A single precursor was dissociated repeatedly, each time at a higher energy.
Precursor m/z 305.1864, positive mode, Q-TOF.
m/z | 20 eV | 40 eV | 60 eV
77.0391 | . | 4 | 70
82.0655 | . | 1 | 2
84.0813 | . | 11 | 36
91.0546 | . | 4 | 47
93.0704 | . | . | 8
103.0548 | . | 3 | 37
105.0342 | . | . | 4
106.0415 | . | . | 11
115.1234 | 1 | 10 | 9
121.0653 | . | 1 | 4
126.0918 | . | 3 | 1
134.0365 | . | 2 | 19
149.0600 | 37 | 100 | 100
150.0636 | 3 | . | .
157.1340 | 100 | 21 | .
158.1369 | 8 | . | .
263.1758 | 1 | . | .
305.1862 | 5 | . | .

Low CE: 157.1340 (C8H17N2O+) most intense. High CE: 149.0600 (C9H9O2+) most intense.
1. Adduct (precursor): [M+H]+
2. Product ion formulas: 157.1340 C8H17N2O+, 149.0600 C9H9O2+, 134.0365 C8H6O2+, 115.1234 C6H15N2+, 106.0415 C7H6O+, 103.0548 C8H7+, 91.0546 C7H7+, 84.0813 C5H10N+
3. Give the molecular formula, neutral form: C17H24N2O3
4. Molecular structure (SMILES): CCc1ccc(C(=O)N(C)CC2CCN(C(C)=O)C2)c(O)c1
